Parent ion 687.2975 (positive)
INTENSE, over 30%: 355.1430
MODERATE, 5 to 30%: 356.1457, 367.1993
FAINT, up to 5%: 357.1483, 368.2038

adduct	[2M+Na]+
neutral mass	332.1536
formula	C18H21FN2O3
instrument	Bruker timsTOF Pro 2
collision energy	40 eV
ccs	254.9
